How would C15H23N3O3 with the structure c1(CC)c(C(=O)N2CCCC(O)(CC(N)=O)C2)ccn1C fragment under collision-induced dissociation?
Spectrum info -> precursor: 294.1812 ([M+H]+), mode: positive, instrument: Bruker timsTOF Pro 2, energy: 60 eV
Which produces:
67.0426 (43), 79.0549 (31), 80.0499 (54), 81.0705 (26), 91.0546 (24), 92.0501 (94), 93.0576 (999), 96.0813 (22), 107.0729 (42), 108.0451 (31), 108.0812 (362), 121.0528 (489), 136.0766 (885)
CCS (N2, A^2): 166.9
